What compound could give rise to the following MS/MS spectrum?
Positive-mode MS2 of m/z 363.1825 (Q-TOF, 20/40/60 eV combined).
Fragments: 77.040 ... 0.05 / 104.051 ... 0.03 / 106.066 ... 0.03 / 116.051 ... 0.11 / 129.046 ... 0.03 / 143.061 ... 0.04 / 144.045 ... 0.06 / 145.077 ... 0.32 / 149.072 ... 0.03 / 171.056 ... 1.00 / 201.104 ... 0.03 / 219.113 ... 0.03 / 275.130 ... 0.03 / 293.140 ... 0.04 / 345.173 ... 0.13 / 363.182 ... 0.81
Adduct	[M+H]+
Fragments	345.173 C21H21N4O+, 171.056 C10H7N2O+, 145.077 C9H9N2+
Neutral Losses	H2O (water) to 345.173
Diagnostic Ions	77.040 = phenyl
Formula	C21H22N4O2
Groups	amide; benzene ring; pyrazole
Smiles	O=C(CCC)Nc1cccc(NC(=O)c2cnn(-c3ccccc3)c2)c1C
Name	N-(3-butanamido-2-methylphenyl)-1-phenyl-1H-pyrazole-4-carboxamide
